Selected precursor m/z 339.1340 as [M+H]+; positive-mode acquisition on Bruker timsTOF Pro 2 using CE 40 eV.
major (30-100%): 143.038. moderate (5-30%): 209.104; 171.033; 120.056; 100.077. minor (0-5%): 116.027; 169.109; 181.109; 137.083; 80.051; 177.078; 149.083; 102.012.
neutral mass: 338.1258
precursor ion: C14H20ClN6O2+
fragments: 209.104 C9H13N4O2+, 171.033 C7H8ClN2O+, 143.038 C6H8ClN2+
formula: C14H19ClN6O2
rdbe: 8
groups: amide, methoxy, pyrrolidine, pyrazole, aryl chloride
smiles: C1C(OC)CC(c2ncn[nH]2)N1C(=O)Cn1nc(C)c(Cl)c1C
